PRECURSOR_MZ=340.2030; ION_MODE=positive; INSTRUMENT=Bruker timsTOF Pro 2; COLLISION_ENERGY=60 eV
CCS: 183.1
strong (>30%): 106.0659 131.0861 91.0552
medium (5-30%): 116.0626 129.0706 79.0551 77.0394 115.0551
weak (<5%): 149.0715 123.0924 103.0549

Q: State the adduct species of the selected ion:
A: [M+H]+
Q: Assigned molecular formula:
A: C20H25N3O2
Q: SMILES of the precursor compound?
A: Cc1cccnc1CNC(=O)N(CCO)C1CCCc2ccccc21
